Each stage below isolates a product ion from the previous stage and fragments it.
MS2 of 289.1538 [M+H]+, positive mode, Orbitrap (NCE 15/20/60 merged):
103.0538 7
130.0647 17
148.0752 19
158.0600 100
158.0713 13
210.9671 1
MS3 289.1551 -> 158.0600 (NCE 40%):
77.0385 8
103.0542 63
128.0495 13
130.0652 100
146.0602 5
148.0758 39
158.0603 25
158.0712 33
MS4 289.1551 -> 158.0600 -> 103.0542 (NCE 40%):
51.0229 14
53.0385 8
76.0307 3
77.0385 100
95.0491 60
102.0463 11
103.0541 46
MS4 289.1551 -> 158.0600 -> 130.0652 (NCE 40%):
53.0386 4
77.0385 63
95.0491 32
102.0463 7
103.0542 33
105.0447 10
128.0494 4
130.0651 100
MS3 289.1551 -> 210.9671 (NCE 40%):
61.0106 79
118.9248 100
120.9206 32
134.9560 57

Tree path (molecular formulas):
C16H21N2O3+ -(C6H13NO2)-> C10H8NO+ -(C2HNO)-> C8H7+
C16H21N2O3+ -(C6H13NO2)-> C10H8NO+ -(CO)-> C9H8N+
Question: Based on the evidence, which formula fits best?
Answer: C16H20N2O3
Question: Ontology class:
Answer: Organic acids and derivatives / Carboxylic acids and derivatives
Question: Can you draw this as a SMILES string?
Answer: CCC(C)C(NC(=O)c1ccc2c(ccn2C)c1)C(=O)O
